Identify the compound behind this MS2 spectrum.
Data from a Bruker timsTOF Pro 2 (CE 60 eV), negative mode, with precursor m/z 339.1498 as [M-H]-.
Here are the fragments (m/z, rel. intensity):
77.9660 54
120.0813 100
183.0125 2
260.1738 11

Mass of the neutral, [M-H]- basis: 339.1498 + 1.0073 = 340.1571 Da
Accurate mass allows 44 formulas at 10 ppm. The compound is C15H24N4O3S (+0.5 ppm, 6 rings plus double bonds).
Fragment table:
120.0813 C8H10N-, loss of C7H13N3O3S
77.9660 NO2S-, loss of C15H23N3O
Proposed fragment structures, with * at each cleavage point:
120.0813 *Nc1cc(C)cc(C)c1
77.9660 *S(N)(=O)=O
Confirmed: C1CCN(CC(=O)Nc2cc(C)cc(C)c2)CCN1S(N)(=O)=O (C15H24N4O3S).
